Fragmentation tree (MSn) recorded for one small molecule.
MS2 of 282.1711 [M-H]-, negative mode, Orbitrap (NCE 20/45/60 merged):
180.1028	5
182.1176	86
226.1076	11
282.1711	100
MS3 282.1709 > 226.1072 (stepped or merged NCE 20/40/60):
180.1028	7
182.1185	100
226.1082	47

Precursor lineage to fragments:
C15H24NO4- -(C4H8)-> C11H16NO4-
Assigned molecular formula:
C15H25NO4
Inferred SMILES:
CC(C)(C)OC(=O)N1CCC2(CCC(C(=O)O)CC2)C1
